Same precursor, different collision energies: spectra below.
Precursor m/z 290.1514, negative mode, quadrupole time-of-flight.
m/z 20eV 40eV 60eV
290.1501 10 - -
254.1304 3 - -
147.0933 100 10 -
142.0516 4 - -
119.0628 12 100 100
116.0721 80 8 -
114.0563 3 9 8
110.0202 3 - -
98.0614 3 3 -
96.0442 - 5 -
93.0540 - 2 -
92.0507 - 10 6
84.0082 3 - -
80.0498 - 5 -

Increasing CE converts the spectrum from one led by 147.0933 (C9H11N2-) to one led by 119.0628 (C7H7N2-).
ADDUCT: [M-H]-
FRAGMENTS: 147.0933 C9H11N2-; 119.0628 C7H7N2-; 116.0721 C5H10NO2-; 92.0507 C6H6N-
FORMULA: C15H21N3O3
SMILES: O=C(Nc1ccc(C2CCC2)cn1)N1CC(O)CC1CO
